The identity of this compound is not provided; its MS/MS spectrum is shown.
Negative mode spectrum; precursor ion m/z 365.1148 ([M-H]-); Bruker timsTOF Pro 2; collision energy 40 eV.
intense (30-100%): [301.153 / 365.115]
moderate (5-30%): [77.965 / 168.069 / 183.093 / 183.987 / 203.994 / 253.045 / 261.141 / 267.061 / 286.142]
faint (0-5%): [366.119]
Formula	C15H21F3N2O3S
Smiles	CC1(C)CN(c2ccc(S(N)(=O)=O)c(C(F)(F)F)c2)CC(C)(C)O1
Name	4-(2,2,6,6-tetramethylmorpholin-4-yl)-2-(trifluoromethyl)benzene-1-sulfonamide
